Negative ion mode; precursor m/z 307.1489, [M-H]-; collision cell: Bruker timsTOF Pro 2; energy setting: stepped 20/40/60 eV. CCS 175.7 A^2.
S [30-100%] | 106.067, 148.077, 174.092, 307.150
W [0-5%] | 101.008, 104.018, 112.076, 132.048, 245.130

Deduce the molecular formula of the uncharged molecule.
C16H24N2O2S
Looking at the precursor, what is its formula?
C16H23N2O2S-
Sum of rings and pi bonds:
6
SMILES:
Cc1cccc(NC(=O)CC(C)NCC2(O)CCSC2)c1
